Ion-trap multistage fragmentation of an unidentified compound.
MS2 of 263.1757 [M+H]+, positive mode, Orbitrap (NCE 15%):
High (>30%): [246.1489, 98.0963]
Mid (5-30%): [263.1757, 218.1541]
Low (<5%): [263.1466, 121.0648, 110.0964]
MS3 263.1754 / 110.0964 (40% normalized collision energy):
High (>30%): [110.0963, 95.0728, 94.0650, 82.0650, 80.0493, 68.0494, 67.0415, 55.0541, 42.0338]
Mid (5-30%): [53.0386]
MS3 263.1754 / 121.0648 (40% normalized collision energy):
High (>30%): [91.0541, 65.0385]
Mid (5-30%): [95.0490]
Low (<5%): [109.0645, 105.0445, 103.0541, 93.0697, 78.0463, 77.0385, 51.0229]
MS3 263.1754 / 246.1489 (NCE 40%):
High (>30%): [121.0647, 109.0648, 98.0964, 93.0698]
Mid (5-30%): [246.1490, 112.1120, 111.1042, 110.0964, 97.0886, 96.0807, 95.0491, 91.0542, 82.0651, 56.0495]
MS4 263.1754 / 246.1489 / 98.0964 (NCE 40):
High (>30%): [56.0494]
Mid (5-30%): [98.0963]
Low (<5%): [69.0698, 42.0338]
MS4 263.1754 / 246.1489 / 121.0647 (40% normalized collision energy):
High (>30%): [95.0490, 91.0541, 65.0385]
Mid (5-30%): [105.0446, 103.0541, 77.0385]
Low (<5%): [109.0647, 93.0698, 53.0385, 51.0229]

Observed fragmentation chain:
C15H23N2O2+, minus C8H11NO2 gives C7H12N+
C15H23N2O2+, minus C7H14N2O gives C8H9O+
C15H23N2O2+, minus H3N gives C15H20NO2+, minus C9H8O2 gives C6H12N+
C15H23N2O2+, minus H3N gives C15H20NO2+, minus C7H11NO gives C8H9O+
FORMULA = C15H22N2O2
SMILES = CC1CCN(C(=O)COc2cccc(CN)c2)CC1
NAME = {3-[2-(4-methylpiperidin-1-yl)-2-oxoethoxy]benzyl}amine
